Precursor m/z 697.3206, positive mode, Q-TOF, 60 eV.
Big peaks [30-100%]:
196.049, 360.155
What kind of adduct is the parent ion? [2M+Na]+
Based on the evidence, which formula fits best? C17H19N7O
Write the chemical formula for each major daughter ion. 360.155 C17H19N7NaO+, 196.049 C9H7N3NaO+
Translate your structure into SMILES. O=C(NCc1cn2ccccc2n1)N1CCN(c2ncccn2)CC1
Can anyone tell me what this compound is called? N-({imidazo[1,2-a]pyridin-2-yl}methyl)-4-(pyrimidin-2-yl)piperazine-1-carboxamide
